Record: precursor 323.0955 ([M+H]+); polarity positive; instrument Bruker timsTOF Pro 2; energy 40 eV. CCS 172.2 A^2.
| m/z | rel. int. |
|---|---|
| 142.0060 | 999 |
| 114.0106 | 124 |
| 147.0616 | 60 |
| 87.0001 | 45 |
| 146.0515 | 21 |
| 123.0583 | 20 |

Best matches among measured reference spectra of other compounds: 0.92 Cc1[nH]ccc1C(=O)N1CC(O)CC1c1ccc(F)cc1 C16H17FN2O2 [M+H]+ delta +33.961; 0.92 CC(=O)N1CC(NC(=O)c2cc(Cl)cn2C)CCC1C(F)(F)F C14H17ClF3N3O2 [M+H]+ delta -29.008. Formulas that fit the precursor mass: C16H16ClFN2O2 (-0.7 ppm), C10H17F3O8 (+2.1 ppm), C10H11FN10S (+2.9 ppm), C11H22ClF2O4P (-9.3 ppm); 74 CHNOPSFCl formulas within 10 ppm. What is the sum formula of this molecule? C16H16ClFN2O2. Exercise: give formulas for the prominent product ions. 147.0616 C10H8F+, 114.0106 C5H5ClN+. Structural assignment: Cn1cc(Cl)cc1C(=O)N1CC(O)CC1c1ccc(F)cc1. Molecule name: 1-(4-chloro-1-methyl-1H-pyrrole-2-carbonyl)-5-(4-fluorophenyl)pyrrolidin-3-ol.
